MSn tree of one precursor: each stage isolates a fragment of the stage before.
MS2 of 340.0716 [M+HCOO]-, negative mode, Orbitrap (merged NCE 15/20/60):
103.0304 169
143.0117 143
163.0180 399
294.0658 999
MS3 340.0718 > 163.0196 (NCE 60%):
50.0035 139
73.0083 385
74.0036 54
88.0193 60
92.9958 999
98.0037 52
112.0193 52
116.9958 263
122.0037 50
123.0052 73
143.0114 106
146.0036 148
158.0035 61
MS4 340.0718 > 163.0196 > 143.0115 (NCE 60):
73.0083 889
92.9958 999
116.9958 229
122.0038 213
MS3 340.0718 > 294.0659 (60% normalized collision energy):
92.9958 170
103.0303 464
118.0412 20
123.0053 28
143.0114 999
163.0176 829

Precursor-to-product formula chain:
C15H10F4N3O2- -(CH2O2)-> C14H8F4N3-
1. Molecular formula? C14H9F4N3
2. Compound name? 5-({[3-fluoro-5-(trifluoromethyl)phenyl]methyl}amino)pyridine-2-carbonitrile
3. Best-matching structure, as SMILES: C(Nc1ccc(C#N)nc1)c1cc(F)cc(C(F)(F)F)c1
